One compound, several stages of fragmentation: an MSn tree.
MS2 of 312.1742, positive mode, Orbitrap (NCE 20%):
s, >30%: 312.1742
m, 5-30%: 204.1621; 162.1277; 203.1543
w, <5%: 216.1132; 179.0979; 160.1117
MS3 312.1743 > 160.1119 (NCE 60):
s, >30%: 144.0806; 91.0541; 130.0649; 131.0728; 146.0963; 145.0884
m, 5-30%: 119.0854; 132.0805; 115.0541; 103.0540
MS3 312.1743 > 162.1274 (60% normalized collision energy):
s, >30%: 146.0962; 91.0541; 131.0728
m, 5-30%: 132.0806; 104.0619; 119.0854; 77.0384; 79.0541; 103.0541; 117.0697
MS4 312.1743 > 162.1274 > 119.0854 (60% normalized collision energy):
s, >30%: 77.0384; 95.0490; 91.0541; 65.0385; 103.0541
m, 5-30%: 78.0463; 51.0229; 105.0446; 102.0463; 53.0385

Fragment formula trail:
C15H26N3O2S+ -(C4H12N2O2S)-> C11H14N+
C15H26N3O2S+ -(C4H10N2O2S)-> C11H16N+ -(C2H5N)-> C9H11+
ADDUCT: [M+H]+
FORMULA: C15H25N3O2S
SMILES: Cc1cc(C)c(N2CCN(S(=O)(=O)N(C)C)CC2)c(C)c1
